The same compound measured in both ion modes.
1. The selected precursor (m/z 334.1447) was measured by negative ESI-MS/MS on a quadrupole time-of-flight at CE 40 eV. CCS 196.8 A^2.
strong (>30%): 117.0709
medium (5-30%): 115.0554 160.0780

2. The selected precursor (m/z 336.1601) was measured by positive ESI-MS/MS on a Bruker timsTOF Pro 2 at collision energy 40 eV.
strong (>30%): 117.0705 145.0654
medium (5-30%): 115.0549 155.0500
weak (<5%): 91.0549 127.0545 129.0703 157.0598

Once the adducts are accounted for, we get 335.1520 from 334.1447 as [M-H]-, 335.1528 from 336.1601 as [M+H]+.
formula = C21H21NO3
fragments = from the [M+H]+ precursor, 155.0500 C11H7O+, 145.0654 C10H9O+, 117.0705 C9H9+, 115.0549 C9H7+, 91.0549 C7H7+
smiles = O=C(O)C1CN(C(=O)c2cccc3c2CCC3)CC1c1ccccc1
